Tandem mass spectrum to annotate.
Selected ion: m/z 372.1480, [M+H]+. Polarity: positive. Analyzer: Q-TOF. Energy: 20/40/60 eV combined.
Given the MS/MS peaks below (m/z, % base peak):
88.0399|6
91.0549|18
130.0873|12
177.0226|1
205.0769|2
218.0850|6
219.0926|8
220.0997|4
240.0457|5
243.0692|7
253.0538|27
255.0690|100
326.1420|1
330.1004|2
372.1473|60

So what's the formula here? C20H22ClN3O2
Common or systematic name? 2-{[(1-benzyl-5-chloro-1H-1,3-benzodiazol-2-yl)methyl](propan-2-yl)amino}acetic acid
Elucidated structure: CC(C)N(CC(=O)O)Cc1nc2cc(Cl)ccc2n1Cc1ccccc1
